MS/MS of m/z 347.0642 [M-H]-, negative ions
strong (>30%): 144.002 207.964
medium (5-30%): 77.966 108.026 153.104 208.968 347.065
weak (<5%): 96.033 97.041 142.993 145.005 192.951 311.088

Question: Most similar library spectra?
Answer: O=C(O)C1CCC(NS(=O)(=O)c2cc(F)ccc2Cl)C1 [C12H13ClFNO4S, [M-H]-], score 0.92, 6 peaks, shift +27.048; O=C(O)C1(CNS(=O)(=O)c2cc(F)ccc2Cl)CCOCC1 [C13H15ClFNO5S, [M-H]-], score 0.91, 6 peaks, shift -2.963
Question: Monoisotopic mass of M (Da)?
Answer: 348.0711
Question: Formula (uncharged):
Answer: C14H18ClFN2O3S
Question: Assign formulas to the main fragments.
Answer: 207.964 C6H4ClFNO2S-, 153.104 C8H13N2O-, 77.966 NO2S-
Question: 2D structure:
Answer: CC(C)(C)N1CC(NS(=O)(=O)c2cc(F)ccc2Cl)CC1=O
Question: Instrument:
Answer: Bruker timsTOF Pro 2
Question: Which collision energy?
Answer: 40 eV
Question: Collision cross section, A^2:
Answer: 176.9
